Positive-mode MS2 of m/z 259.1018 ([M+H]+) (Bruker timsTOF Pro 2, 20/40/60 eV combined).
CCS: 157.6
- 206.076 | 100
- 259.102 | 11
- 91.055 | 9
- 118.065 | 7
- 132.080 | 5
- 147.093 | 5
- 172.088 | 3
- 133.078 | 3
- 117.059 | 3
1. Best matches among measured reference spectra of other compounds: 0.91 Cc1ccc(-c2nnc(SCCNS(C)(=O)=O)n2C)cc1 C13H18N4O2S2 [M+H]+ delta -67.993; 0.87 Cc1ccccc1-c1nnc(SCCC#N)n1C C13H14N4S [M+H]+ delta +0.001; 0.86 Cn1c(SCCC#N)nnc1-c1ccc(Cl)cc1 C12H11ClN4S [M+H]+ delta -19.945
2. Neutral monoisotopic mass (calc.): 258.0939
3. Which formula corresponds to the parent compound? C13H14N4S
4. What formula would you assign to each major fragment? 206.076 C10H12N3S+, 91.055 C7H7+
5. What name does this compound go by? 3-{[4-methyl-5-(4-methylphenyl)-4H-1,2,4-triazol-3-yl]sulfanyl}propanenitrile
6. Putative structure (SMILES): C(CC#N)Sc1nnc(-c2ccc(C)cc2)n1C
